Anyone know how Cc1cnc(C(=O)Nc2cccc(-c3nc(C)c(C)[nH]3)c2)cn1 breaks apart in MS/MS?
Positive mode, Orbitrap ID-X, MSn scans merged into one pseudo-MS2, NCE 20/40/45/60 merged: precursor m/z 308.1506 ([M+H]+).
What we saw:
(308.1505) 48 C17H18N5O+
(214.0975) 100 C12H12N3O+
(188.1182) 7 C11H14N3+
(171.0917) 3 C11H11N2+
(145.0395) 5
(139.0501) 4
(111.0551) 40
(95.0602) 8 C5H7N2+
(70.0650) 28
(66.0337) 12 C4H4N+
(52.0181) 4
(42.0338) 5
